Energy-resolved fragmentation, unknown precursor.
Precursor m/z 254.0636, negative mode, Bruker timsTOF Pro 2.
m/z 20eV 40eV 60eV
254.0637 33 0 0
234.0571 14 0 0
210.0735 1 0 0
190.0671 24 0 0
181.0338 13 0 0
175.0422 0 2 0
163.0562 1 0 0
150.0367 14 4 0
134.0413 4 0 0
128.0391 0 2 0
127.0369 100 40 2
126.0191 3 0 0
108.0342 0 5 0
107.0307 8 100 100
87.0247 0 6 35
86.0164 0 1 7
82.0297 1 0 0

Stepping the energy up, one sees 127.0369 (C7H5F2-) lose its lead to 107.0307 (C7H4F-).
Adduct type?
[M-H]-
Annotated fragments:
234.0571 C12H9FNO3-, 190.0671 C11H9FNO-, 181.0338 C12H4FN-, 127.0369 C7H5F2-, 107.0307 C7H4F-
Give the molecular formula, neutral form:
C12H11F2NO3
Q: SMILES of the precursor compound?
Cc1cc(F)c(C(=O)NC2(C(=O)O)CC2)cc1F
